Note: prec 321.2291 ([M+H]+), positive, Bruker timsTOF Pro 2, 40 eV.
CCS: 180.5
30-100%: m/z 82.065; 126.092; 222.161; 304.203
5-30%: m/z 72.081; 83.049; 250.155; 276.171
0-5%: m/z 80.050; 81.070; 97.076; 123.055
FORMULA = C17H28N4O2
SMILES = CC(C)(CN)C(=O)N1CCC(Cc2nc(C3CCC3)no2)CC1
